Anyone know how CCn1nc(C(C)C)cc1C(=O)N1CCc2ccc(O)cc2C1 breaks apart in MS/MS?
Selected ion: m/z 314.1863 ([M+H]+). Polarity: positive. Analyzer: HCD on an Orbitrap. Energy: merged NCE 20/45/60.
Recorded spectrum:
105.070;73 "C8H9+", 133.065;58 "C9H9O+", 137.071;161 "C7H9N2O+", 140.058;47, 150.091;169 "C9H12NO+", 155.081;999, 158.060;52 "C10H8NO+", 165.102;46 "C9H13N2O+", 176.071;131 "C10H10NO2+", 183.113;96, 286.155;50 "C16H20N3O2+", 314.186;894 "C18H24N3O2+"
